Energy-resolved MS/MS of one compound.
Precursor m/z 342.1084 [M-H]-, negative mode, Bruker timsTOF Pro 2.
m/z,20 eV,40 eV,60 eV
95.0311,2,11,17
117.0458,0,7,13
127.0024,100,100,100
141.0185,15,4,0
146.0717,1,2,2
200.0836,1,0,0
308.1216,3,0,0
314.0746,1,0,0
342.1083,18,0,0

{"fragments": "141.0185 C7H6FS-, 127.0024 C6H4FS-, 117.0458 C7H5N2-, 95.0311 C6H4F-", "formula": "C18H18FN3OS", "smiles": "CCn1c(CNC(=O)CSc2ccc(F)cc2)nc2ccccc21"}
